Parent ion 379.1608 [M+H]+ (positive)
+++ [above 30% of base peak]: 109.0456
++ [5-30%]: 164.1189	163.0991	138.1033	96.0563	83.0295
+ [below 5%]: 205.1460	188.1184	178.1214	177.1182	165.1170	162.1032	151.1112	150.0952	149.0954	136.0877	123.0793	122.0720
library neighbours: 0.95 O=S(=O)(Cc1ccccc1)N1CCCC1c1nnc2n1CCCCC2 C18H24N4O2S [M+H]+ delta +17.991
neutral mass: 378.1526
formula: C18H23FN4O2S
fragments: 109.0456 C7H6F+
smiles: S(=O)(=O)(Cc1ccccc1F)N1CCCC1c1nnc2n1CCCCC2
name: 1-[(2-fluorophenyl)methanesulfonyl]-2-{5H,6H,7H,8H,9H-[1,2,4]triazolo[4,3-a]azepin-3-yl}pyrrolidine
instrument: Bruker timsTOF Pro 2
collision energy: 60 eV
ccs: 179.6
